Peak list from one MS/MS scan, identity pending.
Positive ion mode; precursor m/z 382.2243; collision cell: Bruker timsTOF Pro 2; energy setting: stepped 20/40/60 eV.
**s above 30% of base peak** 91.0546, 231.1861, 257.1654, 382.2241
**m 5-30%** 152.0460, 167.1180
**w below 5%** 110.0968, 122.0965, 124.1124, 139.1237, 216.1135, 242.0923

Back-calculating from [M+H]+, 382.2243 - 1.0073 yields a neutral mass of 381.2170 Da.
Searched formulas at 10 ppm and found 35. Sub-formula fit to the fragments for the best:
C21H27N5O2 +1.4 ppm, 99%
C18H28FN5O3 -1.6 ppm, 99%
C19H32N3O3P -2.9 ppm, 99%
Fragment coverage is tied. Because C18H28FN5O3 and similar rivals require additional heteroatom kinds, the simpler C21H27N5O2 is chosen (+1.4 ppm; RDBE 11).
Interpreting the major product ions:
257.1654 C16H21N2O+, loss of C5H7N3O
231.1861 C15H23N2+, loss of C6H5N3O2
167.1180 C9H15N2O+, loss of C12H13N3O
152.0460 C6H6N3O2+, loss of C15H22N2
91.0546 C7H7+, loss of C14H21N5O2; benzyl/tropylium
Correct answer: C12(CCN(Cc3ccccc3)CC1)CCN(C(=O)Nc1ccnc(OC)n1)C2 with formula C21H27N5O2
